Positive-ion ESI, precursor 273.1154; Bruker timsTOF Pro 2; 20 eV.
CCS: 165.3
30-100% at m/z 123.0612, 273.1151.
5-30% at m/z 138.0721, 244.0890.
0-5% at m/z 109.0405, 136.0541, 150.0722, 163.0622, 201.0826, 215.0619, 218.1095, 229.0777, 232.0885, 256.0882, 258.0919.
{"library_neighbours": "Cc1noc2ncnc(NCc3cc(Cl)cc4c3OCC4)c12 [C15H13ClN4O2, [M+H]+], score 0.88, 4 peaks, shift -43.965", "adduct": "[M+H]+", "candidate_formulas": "C14H13FN4O (+2.9 ppm), C10H21FO5S (-4.6 ppm), C7H10F2N10 (+8.6 ppm); 29 CHNOPSFCl formulas within 10 ppm", "formula": "C14H13FN4O", "smiles": "Cc1cc(CNc2ncnc3onc(C)c23)ccc1F"}
